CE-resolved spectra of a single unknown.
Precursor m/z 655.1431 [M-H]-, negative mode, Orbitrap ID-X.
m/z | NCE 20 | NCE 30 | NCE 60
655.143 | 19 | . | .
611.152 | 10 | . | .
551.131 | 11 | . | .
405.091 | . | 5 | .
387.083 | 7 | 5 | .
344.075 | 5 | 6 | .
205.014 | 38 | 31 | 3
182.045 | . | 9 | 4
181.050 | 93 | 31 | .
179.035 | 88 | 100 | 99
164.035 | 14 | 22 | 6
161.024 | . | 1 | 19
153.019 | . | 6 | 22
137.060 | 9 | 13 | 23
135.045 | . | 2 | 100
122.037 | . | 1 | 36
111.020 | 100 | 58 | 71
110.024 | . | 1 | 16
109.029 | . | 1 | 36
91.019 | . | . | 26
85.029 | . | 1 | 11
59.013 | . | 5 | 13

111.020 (C4H3N2O2-) is most intense at low collision energy but is overtaken by 135.045 (C8H7O2-) at high collision energy.
1. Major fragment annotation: 611.152 C29H27N2O13-; 551.131 C27H23N2O11-; 205.014 C10H5O5-; 181.050 C9H9O4-; 179.035 C9H7O4-; 161.024 C9H5O3-; 153.019 C7H5O4-; 137.060 C8H9O2-
2. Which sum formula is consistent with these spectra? C30H28N2O15
3. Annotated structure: C=C(Oc1cc(C(=O)OCC2OC(n3ccc(=O)[nH]c3=O)C(OC(C)=O)C2OC(=O)c2c(C)cc(O)cc2OC)ccc1O)C(=O)O
